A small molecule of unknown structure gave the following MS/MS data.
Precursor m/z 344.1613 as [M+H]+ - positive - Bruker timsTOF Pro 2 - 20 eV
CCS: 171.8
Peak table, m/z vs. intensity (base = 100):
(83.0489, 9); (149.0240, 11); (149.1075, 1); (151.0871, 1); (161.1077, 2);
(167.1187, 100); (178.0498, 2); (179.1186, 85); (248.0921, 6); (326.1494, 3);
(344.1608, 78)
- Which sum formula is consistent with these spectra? C18H21N3O4
- Present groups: carboxylic acid; amide; benzene ring; pyrazole
- Identified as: 3-({[(2R,3S)-2-(1-ethyl-1H-pyrazol-5-yl)oxolan-3-yl]methyl}carbamoyl)benzoic acid
- Inferred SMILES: c1(C(=O)O)cccc(C(=O)NCC2CCOC2c2ccnn2CC)c1
